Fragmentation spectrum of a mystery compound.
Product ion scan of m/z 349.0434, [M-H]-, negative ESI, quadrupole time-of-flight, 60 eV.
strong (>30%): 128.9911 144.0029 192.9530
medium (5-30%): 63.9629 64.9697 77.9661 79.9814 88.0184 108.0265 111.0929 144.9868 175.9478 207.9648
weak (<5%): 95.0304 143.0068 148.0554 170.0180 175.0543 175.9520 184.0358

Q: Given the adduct [M-H]-, what is the neutral mass? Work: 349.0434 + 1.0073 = 350.0507 Da.
Mass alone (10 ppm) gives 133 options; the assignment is C13H16ClFN2O4S, error +1.0 ppm, RDBE 6.
MS2 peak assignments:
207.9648 C6H4ClFNO2S-, loss of C7H11NO2
192.9530 C6H3ClFO2S-, loss of C7H12N2O2
128.9911 C6H3ClF-, loss of C7H12N2O4S
111.0929 C6H11N2-, loss of C7H4ClFO4S
79.9814 H2NO2S-, loss of C13H13ClFNO2
77.9661 NO2S-, loss of C13H15ClFNO2
63.9629 O2S-, loss of C13H15ClFN2O2
Substructure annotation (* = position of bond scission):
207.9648 *NS(=O)(=O)c1cc(F)cc(Cl)c1
192.9530 *S(=O)(=O)c1cc(F)cc(Cl)c1
128.9911 *c1cc(F)cc(Cl)c1
111.0929 *CN1CCC(N*)CC1
Our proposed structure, O=C(O)CN1CCC(NS(=O)(=O)c2cc(F)cc(Cl)c2)CC1, matches the formula C13H16ClFN2O4S.
